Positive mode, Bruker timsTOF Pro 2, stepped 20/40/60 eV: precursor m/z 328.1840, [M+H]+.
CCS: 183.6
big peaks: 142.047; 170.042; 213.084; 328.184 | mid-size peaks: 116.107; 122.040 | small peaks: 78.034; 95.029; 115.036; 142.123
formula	C16H23F2N3O2
smiles	CCC1CN(CCNC(=O)c2ccc(C(C)(F)F)nc2)CCO1
